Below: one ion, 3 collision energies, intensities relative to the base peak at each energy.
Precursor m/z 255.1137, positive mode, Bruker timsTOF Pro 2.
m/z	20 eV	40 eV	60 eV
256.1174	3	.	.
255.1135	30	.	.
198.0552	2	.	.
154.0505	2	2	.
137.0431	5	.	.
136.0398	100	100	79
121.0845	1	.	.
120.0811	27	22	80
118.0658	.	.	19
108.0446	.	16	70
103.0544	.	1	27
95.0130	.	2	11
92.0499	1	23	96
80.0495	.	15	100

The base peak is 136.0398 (C7H6NO2+) when the collision energy is low and 80.0495 (C5H6N+) when it is high.
adduct	[M+H]+
fragments	136.0398 C7H6NO2+, 120.0811 C8H10N+, 118.0658 C8H8N+, 108.0446 C6H6NO+, 103.0544 C8H7+, 92.0499 C6H6N+, 80.0495 C5H6N+
formula	C15H14N2O2
name	5-(2,3-dihydro-1H-indole-1-carbonyl)-2-methyl-1,4-dihydropyridin-4-one
smiles	Cc1cc(=O)c(C(=O)N2CCc3ccccc32)c[nH]1
